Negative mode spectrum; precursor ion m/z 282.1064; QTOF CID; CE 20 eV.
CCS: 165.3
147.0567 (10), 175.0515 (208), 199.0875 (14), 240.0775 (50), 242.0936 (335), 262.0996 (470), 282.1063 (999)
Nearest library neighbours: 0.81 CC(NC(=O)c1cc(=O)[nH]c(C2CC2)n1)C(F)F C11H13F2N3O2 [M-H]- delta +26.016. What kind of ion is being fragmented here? [M-H]-. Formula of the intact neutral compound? C13H15F2N3O2. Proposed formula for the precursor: C13H14F2N3O2-. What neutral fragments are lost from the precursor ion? FH (hydrogen fluoride) to 262.0996. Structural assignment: O=C(c1cc(=O)[nH]c(C2CC2)n1)N1CCCC1C(F)F.
